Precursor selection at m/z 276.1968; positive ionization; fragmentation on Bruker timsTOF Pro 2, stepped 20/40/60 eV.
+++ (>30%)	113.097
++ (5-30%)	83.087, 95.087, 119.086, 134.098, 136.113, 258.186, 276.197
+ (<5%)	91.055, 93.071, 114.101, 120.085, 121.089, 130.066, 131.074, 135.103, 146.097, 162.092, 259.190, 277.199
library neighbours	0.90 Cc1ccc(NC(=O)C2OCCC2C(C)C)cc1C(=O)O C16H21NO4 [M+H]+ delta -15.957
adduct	[M+H]+
neutral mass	275.1885
candidate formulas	C10H25N7S (+1.1 ppm), C17H25NO2 (+3.6 ppm), C14H29NO2S (-8.6 ppm), C10H22FN7O (+9.2 ppm); 7 CHNOPSFCl formulas within 10 ppm
formula	C17H25NO2
fragments	258.186 C17H24NO+; 136.113 C9H14N+; 134.098 C9H12N+; 119.086 C9H11+; 113.097 C7H13O+; 95.087 C7H11+; 91.055 C7H7+; 83.087 C6H11+
name	(2R,3R)-3-(propan-2-yl)-N-(2,4,6-trimethylphenyl)oxolane-2-carboxamide
smiles	Cc1cc(C)c(NC(=O)C2OCCC2C(C)C)c(C)c1
